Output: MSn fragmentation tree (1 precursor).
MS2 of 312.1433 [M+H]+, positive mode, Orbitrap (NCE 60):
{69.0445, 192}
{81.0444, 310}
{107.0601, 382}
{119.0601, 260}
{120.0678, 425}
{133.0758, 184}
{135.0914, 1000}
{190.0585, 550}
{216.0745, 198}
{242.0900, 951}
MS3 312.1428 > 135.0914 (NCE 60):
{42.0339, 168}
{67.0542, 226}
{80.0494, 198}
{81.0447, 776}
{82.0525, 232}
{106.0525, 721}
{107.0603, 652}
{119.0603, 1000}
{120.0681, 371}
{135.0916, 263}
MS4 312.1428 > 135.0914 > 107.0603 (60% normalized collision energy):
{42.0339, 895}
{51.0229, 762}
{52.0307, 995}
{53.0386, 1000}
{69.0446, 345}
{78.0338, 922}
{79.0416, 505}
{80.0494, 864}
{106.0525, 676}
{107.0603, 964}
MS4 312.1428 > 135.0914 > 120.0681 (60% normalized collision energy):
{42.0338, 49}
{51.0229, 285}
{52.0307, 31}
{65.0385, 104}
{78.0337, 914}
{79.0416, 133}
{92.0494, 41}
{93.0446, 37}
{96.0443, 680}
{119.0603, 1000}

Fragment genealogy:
C14H17F3N5+ -(C6H6F3N3)-> C8H11N2+ -(C2H4)-> C6H7N2+
C14H17F3N5+ -(C6H6F3N3)-> C8H11N2+ -(CH3)-> C7H8N2+
Formula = C14H16F3N5
Smiles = Cc1cc(C(F)(F)F)nc(N2CCC(c3ncc[nH]3)CC2)n1
